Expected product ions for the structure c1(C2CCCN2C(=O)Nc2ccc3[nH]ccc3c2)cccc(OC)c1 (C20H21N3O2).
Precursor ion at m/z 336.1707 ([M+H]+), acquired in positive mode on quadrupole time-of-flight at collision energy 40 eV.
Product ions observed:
70.0653 (32), 82.0290 (44), 91.0546 (181), 105.0704 (72), 107.0498 (86), 119.0498 (103), 121.0655 (130), 129.0704 (100), 131.0613 (77), 131.0856 (42), 133.0657 (49), 133.0767 (199), 135.0448 (154), 146.0732 (189), 159.0561 (48), 159.0809 (36), 161.0969 (999), 176.1076 (66), 204.1020 (40)
